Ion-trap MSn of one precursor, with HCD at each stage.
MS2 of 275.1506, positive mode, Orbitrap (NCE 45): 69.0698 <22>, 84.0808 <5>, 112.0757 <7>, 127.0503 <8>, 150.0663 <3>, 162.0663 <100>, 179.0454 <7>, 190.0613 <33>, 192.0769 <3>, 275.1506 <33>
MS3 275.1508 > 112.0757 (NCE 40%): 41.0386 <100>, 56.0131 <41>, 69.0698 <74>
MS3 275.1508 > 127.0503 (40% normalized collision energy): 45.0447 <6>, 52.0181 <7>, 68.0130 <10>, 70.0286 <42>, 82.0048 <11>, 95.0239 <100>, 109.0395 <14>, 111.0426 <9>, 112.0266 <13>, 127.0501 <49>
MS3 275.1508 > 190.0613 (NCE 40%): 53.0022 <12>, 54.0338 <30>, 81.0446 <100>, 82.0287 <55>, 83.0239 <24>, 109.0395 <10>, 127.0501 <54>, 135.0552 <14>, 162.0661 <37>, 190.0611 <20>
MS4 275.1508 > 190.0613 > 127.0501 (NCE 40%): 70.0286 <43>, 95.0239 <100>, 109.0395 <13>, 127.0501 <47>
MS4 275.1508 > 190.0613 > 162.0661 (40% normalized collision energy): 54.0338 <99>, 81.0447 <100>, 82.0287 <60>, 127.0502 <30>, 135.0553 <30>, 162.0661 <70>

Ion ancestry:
C14H19N4O2+ -(C8H9N3O)-> C6H10NO+
C14H19N4O2+ -(C5H11N)-> C9H8N3O2+ -(CO)-> C8H8N3O+
What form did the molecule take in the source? [M+H]+
Which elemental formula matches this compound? C14H18N4O2
Can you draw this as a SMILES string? COc1ccc2nc(C)c(C(=O)N3CCCCC3)n2n1
